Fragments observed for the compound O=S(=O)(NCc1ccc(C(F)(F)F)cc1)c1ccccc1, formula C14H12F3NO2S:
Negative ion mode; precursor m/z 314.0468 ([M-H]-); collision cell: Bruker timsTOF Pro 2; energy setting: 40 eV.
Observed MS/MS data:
63.9620   3, 77.0394   13, 93.0342   9, 141.0017   70
145.0274   100, 154.0474   2, 314.0468   12
Ion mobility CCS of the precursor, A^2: 166.9
